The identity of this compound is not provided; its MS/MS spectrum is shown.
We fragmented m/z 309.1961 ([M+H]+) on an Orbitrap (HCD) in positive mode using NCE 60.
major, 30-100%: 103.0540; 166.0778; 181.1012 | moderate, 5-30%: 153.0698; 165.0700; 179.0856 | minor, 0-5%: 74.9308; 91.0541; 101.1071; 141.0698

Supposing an [M+H]+ ion, M works out to 309.1961 - 1.0073 = 308.1888 Da.
Got 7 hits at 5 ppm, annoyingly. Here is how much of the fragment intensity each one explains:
C20H24N2O -0.1 ppm, 99%
C10H22F2N8O +1.2 ppm, 42%
C13H21FN8 +4.9 ppm, 89%
Highest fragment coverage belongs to C20H24N2O, which deviates by -0.1 ppm and has RDBE 10.
Given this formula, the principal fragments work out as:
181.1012 C14H13+, loss of C6H12N2O
179.0856 C14H11+, loss of C6H14N2O
166.0778 C13H10+, loss of C7H15N2O
165.0700 C13H9+, loss of C7H16N2O
103.0540 C8H7+, loss of C12H18N2O
101.1071 C5H13N2+, loss of C15H12O
Fragments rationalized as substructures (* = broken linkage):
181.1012 *C(C)(c1ccccc1)c1ccccc1
179.0856 *C(C)(c1ccccc1)c1ccccc1
166.0778 *C(*)(c1ccccc1)c1ccccc1
165.0700 *C(*)(c1ccccc1)c1ccccc1
So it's CN1CCN(C(=O)C(C)(c2ccccc2)c2ccccc2)CC1, which fits C20H24N2O.
